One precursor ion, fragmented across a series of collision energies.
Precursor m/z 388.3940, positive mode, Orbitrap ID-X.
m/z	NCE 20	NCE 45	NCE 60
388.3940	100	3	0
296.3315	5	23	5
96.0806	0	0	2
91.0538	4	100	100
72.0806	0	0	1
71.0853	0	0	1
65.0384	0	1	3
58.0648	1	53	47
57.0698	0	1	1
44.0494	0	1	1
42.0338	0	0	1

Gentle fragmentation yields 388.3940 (C27H50N+) as the main ion, while stronger fragmentation makes 91.0538 (C7H7+) the main ion.
Adduct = [M]+
Formula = C27H50N+
Smiles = CCCCCCCCCCCCCCCCCC[N+](C)(C)Cc1ccccc1
Name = N-Benzyldimethylstearyl ammonium
